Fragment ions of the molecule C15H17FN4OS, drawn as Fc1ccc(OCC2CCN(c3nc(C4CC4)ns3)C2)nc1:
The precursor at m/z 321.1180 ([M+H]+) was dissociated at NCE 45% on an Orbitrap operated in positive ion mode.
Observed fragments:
55.054 (12), 82.065 (27), 100.021 (16), 108.068 (11), 109.076 (14), 114.037 (60), 127.032 (10), 141.048 (48), 154.043 (100), 180.059 (12), 208.090 (71), 321.118 (10)
